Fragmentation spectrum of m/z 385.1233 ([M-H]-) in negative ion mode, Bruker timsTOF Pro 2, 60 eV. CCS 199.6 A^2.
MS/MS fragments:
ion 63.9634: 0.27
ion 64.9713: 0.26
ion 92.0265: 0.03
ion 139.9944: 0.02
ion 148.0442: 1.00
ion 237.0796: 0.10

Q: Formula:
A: C20H22N2O4S
Q: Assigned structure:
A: O=C(Nc1ccc2c(c1)COC2)c1cccc(S(=O)(=O)NC2CCCC2)c1
Q: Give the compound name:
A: 3-(cyclopentylsulfamoyl)-N-(1,3-dihydro-2-benzofuran-5-yl)benzamide
